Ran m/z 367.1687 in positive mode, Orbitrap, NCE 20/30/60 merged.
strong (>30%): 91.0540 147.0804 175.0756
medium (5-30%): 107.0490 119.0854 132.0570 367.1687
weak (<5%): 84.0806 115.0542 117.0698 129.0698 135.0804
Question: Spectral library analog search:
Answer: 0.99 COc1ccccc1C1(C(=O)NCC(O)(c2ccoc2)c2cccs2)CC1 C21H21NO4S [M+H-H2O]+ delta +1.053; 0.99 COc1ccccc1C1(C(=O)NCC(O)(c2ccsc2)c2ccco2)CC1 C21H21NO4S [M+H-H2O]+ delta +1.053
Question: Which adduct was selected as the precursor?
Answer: [M+H]+
Question: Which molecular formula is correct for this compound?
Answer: C18H26N2O4S
Question: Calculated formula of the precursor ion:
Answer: C18H27N2O4S+
Question: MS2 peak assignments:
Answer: 175.0756 C11H11O2+, 147.0804 C10H11O+, 91.0540 C7H7+
Question: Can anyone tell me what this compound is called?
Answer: N-[1-(ethanesulfonyl)piperidin-4-yl]-1-(2-methoxyphenyl)cyclopropane-1-carboxamide
Question: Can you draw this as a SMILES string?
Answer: CCS(=O)(=O)N1CCC(NC(=O)C2(c3ccccc3OC)CC2)CC1
